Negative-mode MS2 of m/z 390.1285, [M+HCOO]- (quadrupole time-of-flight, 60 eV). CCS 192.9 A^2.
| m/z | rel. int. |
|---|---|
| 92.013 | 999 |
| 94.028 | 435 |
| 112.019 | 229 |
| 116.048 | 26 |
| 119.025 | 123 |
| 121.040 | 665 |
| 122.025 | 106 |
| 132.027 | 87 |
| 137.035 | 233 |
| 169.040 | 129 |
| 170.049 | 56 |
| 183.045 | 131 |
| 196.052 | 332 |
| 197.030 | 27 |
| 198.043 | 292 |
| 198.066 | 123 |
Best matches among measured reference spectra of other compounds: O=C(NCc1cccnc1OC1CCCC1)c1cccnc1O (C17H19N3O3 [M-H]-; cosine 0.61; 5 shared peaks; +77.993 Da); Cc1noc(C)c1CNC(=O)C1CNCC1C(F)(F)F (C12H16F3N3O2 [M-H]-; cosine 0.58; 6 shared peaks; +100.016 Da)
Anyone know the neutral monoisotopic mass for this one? 345.1300
Formula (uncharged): C15H18F3N3O3
Peak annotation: 196.052 C11H6N3O-, 137.035 C6H5N2O2-, 121.040 C6H5N2O-, 94.028 C5H4NO-, 92.013 C5H2NO-
Structure, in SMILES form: CC(C)Oc1ncccc1C(=O)N1CC(C(N)=O)C(C(F)(F)F)C1
